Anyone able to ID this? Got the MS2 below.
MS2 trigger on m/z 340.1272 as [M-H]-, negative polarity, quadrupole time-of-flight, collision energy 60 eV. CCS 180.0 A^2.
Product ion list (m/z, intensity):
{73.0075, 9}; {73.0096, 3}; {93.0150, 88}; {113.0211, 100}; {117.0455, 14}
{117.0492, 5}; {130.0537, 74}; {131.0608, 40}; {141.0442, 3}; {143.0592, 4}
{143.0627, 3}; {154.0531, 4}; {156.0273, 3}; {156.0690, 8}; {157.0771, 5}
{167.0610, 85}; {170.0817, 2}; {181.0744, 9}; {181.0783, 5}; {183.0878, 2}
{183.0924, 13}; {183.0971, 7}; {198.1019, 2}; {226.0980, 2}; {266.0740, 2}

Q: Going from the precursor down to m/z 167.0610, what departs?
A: C8H9F2NO
Q: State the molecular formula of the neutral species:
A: C19H17F2N3O
Q: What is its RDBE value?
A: 12
Q: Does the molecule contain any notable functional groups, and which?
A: amide; benzene ring; piperidine; imidazole; aryl fluoride
Q: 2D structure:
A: O=C(c1ccc(F)c(F)c1)N1CCCCC1c1nc2ccccc2[nH]1
